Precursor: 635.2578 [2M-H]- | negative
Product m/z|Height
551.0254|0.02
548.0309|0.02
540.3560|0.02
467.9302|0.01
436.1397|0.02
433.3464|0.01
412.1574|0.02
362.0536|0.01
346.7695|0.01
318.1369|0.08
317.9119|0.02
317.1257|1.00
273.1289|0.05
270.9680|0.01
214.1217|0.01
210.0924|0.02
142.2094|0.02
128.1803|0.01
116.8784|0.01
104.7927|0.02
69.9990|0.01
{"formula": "C15H18N4O4", "rdbe": "9", "name": "1-{2,7-dimethylpyrazolo[1,5-a]pyrimidine-6-carbonyl}-3-methoxypyrrolidine-3-carboxylic acid", "smiles": "COC1(C(=O)O)CCN(C(=O)c2cnc3cc(C)nn3c2C)C1", "instrument": "Bruker timsTOF Pro 2", "collision_energy": "20 eV", "ccs": "238.6"}
